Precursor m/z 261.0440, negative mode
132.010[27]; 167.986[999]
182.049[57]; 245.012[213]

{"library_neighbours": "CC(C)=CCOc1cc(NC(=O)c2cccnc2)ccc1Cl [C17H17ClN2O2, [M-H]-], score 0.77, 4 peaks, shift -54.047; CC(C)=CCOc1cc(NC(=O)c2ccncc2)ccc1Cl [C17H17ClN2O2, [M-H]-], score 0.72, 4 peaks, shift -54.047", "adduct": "[M-H]-", "candidate_formulas": "C13H11ClN2O2 (+1.4 ppm), C8H14ClF3N2S (-2.1 ppm), C11H7FN4O3 (+4.0 ppm), C9H4F2N8 (-5.4 ppm); 40 CHNOPSFCl formulas within 10 ppm", "formula": "C13H11ClN2O2", "fragments": "245.012 C12H6ClN2O2-, 182.049 C11H6N2O-, 167.986 C7H3ClNO2-", "groups": "amide; methoxy; benzene ring; pyridine; aryl chloride", "smiles": "COc1cc(NC(=O)c2cccnc2)ccc1Cl", "name": "N-(4-chloro-3-methoxyphenyl)pyridine-3-carboxamide", "instrument": "Bruker timsTOF Pro 2", "collision_energy": "40 eV", "ccs": "158.2"}
